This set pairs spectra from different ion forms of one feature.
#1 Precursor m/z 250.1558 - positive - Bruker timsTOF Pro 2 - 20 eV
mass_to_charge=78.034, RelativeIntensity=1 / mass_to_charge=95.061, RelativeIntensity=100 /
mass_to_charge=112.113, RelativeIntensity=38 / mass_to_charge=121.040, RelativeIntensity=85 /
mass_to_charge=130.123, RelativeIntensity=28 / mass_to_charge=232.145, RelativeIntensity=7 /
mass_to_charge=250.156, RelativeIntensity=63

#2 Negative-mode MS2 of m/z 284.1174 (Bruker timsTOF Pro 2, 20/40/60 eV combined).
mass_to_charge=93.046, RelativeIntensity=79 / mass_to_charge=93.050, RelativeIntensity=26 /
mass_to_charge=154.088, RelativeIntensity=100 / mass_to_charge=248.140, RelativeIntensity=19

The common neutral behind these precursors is 249.1485 from 250.1558 as [M+H]+, 249.1480 from 284.1174 as [M+Cl]-.
Identify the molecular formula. C13H19N3O2
Determine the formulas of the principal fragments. from the [M+H]+ precursor, 232.145 C13H18N3O+; 130.123 C7H16NO+; 121.040 C6H5N2O+; 112.113 C7H14N+; 95.061 C5H7N2+
Inferred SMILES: C1CCCC(O)(CNC(=O)Nc2ccncc2)C1
